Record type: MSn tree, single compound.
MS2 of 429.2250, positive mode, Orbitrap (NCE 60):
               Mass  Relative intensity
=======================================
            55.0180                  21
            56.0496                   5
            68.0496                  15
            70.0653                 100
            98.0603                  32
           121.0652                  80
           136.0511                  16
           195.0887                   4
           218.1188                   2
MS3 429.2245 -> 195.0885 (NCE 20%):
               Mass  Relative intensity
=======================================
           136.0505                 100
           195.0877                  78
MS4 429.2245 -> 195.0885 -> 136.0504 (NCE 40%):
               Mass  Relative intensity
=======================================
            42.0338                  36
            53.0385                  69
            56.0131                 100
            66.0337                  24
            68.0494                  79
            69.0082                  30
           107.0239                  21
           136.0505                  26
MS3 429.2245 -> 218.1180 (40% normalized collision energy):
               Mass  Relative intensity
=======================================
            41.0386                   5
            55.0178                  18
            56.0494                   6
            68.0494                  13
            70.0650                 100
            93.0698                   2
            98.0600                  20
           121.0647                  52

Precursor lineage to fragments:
C21H29N6O4+ -(C13H18N2O2)-> C8H11N4O2+ -(C2H5NO)-> C6H6N3O+
C21H29N6O4+ -(C8H13N5O2)-> C13H16NO2+
Adduct:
[M+H]+
Top-ranked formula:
C21H28N6O4
Predicted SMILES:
Cc1cc(NC(=O)NC(C)c2ccc(OCC(=O)NC3CC3)cc2)nn1CC(=O)NC
